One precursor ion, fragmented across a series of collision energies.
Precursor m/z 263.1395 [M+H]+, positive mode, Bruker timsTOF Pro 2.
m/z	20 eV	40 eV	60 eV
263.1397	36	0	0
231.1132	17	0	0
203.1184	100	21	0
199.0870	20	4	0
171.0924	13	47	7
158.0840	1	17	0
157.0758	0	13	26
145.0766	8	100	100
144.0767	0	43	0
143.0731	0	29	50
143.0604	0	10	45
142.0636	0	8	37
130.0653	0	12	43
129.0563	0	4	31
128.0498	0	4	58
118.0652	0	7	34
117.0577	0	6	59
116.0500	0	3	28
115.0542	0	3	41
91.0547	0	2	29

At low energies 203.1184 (C12H15N2O+) dominates the spectrum; 145.0766 (C9H9N2+) does so at high energies.
Write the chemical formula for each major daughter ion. 231.1132 C13H15N2O2+; 203.1184 C12H15N2O+; 199.0870 C12H11N2O+; 171.0924 C11H11N2+; 158.0840 C10H10N2+; 157.0758 C10H9N2+; 145.0766 C9H9N2+; 143.0731 C10H9N+
Neutral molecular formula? C14H18N2O3
Which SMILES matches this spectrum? COCCn1ccc2cc(NC(=O)COC)ccc21
